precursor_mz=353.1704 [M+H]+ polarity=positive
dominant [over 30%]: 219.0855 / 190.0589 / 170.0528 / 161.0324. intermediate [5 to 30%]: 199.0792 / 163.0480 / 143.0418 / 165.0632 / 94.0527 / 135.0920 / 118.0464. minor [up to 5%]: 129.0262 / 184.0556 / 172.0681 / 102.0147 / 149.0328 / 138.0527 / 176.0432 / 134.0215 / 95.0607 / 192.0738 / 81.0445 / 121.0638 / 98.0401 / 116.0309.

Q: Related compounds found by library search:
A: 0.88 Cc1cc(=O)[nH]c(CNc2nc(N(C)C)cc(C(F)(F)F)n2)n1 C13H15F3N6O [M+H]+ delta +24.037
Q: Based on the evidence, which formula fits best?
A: C16H19F3N6
Q: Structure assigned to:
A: 2-{1-cyclopropyl-1H,4H,5H,6H,7H-imidazo[4,5-c]pyridin-5-yl}-N,N-dimethyl-6-(trifluoromethyl)pyrimidin-4-amine
Q: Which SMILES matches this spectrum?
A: C(F)(F)(F)c1cc(N(C)C)nc(N2CCc3c(ncn3C3CC3)C2)n1
Q: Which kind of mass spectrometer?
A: Bruker timsTOF Pro 2
Q: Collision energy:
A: 60 eV
Q: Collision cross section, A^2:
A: 183.7
